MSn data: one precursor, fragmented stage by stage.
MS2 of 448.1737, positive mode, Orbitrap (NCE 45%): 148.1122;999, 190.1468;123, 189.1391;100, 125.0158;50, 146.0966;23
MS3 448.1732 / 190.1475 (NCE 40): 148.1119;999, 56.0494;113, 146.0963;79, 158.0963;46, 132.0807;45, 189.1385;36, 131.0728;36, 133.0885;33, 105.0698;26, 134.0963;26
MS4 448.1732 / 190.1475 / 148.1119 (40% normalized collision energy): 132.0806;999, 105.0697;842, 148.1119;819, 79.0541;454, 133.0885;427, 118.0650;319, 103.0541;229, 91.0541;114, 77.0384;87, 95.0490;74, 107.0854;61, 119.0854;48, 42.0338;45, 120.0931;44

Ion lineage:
C22H30N3O3S2+, minus C10H12NO3S2 gives C12H18N2+, minus C2H4N gives C10H14N+
ADDUCT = [M+H]+
FORMULA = C22H29N3O3S2
SMILES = c12sc(S(=O)(=O)N3CCN(c4cc(C)ccc4C)CC3)cc1CN(C(=O)CC)CC2
NAME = 1-(2-{[4-(2,5-DIMETHYLPHENYL)PIPERAZIN-1-YL]SULFONYL}-4H,5H,6H,7H-THIENO[3,2-C]PYRIDIN-5-YL)PROPAN-1-ONE
